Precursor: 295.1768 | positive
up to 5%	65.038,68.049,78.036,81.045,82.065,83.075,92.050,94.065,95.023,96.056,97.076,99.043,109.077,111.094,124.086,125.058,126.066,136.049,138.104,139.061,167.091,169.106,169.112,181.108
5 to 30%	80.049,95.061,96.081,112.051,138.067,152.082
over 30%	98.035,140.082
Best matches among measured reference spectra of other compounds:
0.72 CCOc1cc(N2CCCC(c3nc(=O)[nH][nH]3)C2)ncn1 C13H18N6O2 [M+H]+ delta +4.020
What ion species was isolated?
[M+H]+
Monoisotopic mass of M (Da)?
294.1692
Formulas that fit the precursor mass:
C14H22N4O3 (+1.1 ppm), C14H30O2S2 (+2.7 ppm), C11H23FN4O4 (-2.8 ppm), C9H23ClN8O (+4.0 ppm), C12H27N2O4P (-4.5 ppm); 13 CHNOPSFCl formulas within 10 ppm
What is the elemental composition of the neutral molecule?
C14H22N4O3
Connectivity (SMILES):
O=C(COC1CCCC1)N1CCCC(c2nc(=O)[nH][nH]2)C1
Instrument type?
Bruker timsTOF Pro 2
Energy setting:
60 eV
Collision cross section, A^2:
171.5
